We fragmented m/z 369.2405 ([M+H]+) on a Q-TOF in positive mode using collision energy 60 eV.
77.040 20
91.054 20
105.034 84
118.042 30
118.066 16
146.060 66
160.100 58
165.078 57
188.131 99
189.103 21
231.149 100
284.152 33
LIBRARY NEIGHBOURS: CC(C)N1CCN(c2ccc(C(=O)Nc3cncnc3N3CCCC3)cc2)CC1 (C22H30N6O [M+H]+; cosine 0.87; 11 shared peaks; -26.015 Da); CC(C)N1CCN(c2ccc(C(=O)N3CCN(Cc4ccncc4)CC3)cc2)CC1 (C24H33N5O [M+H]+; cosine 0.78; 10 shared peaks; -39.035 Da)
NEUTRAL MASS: 368.2325
CANDIDATE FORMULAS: C20H28N6O (+2.1 ppm), C15H34FN4O3P (-5.5 ppm), C16H34ClFN4O2 (-6.0 ppm); 35 CHNOPSFCl formulas within 10 ppm
FORMULA: C20H28N6O
SMILES: c1cc(N2CCN(C(C)C)CC2)ccc1C(=O)Nc1nnc(C2CC2)n1C
